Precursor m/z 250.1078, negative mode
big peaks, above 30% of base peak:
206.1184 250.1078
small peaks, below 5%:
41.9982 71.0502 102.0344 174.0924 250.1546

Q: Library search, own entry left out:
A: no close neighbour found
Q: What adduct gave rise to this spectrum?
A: [M-H]-
Q: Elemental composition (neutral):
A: C13H17NO4
Q: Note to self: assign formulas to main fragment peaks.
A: 206.1184 C12H16NO2-, 174.0924 C11H12NO-, 41.9982 CNO-
Q: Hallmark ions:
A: 41.9982 = cyanate
Q: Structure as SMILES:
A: CC(C)(COC)NC(=O)c1ccc(C(=O)O)cc1
Q: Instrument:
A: Orbitrap ID-X, MSn scans merged into one pseudo-MS2
Q: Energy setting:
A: merged NCE 20/30/40/60
